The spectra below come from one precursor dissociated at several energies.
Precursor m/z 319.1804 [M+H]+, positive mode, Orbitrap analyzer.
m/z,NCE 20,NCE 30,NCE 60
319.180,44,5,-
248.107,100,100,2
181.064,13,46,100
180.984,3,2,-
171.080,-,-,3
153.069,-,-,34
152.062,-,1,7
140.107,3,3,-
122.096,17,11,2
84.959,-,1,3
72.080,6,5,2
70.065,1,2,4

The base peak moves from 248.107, C17H14NO+, at the lowest energy to 181.064, C13H9O+, at the highest.
{"fragments": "248.107 C17H14NO+; 181.064 C13H9O+; 153.069 C12H9+; 122.096 C8H12N+", "formula": "C21H22N2O", "smiles": "O=C(NCC#CCN1CCCC1)c1ccc(-c2ccccc2)cc1"}
